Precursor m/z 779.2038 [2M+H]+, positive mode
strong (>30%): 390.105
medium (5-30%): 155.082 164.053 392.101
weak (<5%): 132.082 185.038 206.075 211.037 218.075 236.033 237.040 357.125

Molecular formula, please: C17H19N5O2S2. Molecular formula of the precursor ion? C34H39N10O4S4+. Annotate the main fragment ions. 390.105 C17H20N5O2S2+, 206.075 C10H12N3S+. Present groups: aniline nitrogen, thioether, benzene ring, pyrimidine. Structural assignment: Cc1cccc(Nc2nnc(SCc3cc(=O)n(C)c(=O)n3C)s2)c1C. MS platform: Bruker timsTOF Pro 2. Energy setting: 20/40/60 eV combined. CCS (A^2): 266.3.
